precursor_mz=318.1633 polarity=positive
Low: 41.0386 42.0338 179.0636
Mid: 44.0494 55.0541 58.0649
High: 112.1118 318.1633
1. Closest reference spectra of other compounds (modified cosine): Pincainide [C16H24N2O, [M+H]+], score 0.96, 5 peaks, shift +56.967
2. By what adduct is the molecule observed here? [M+H]+
3. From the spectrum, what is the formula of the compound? C17H23N3OS
4. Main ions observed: 112.1118 C7H14N+; 58.0649 C3H8N+; 55.0541 C4H7+; 44.0494 C2H6N+; 42.0338 C2H4N+
5. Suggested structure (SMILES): Cc1cc(C)c2nc(NC(=O)CN3CCCCCC3)sc2c1
6. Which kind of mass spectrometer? Orbitrap ID-X, MSn scans merged into one pseudo-MS2
7. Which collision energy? merged NCE 20/30/40/60
